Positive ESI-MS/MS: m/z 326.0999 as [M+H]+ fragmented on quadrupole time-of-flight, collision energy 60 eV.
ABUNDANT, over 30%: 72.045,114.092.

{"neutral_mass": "325.0919", "formula": "C14H19N3O2S2", "fragments": "114.092 C6H12NO+; 72.045 C3H6NO+", "groups": "amide, thioether, thiophene, pyrimidine", "smiles": "CCn1c(SCCCC(=O)N(C)C)nc2ccsc2c1=O"}
